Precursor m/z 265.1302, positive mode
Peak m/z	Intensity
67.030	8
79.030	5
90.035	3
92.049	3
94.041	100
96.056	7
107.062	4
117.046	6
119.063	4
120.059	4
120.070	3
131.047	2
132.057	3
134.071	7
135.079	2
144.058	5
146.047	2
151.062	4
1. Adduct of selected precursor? [M+H]+
2. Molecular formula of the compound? C12H16N4O3
3. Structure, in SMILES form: CC(CN(C(=O)c1nccnc1N)C1CC1)C(=O)O
4. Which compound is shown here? 3-[1-(3-aminopyrazin-2-yl)-N-cyclopropylformamido]-2-methylpropanoic acid
5. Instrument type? Bruker timsTOF Pro 2
6. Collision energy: 60 eV
7. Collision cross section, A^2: 155.2
